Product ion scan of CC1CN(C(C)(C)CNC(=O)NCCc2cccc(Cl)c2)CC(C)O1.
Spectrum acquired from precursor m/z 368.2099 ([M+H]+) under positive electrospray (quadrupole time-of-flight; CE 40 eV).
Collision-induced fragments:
72.0808 ... 999
98.0967 ... 151
116.1072 ... 349
139.0311 ... 165
156.0578 ... 48
170.1538 ... 43
213.1600 ... 28
253.1102 ... 136
CCS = 183.6
